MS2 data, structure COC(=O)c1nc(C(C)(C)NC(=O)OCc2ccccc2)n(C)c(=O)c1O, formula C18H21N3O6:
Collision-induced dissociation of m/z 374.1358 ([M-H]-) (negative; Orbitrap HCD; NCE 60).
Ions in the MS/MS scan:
m/z;intensity;label
41.9980;259;CNO-
65.9979;31;
99.0081;66;
107.0608;83;
149.0348;58;C7H5N2O2-
150.0426;46;C7H6N2O2-
163.0504;35;C8H7N2O2-
164.0582;38;C8H8N2O2-
167.0455;49;C7H7N2O3-
180.0531;1000;
208.0480;286;C9H8N2O4-
223.0714;446;C10H11N2O4-
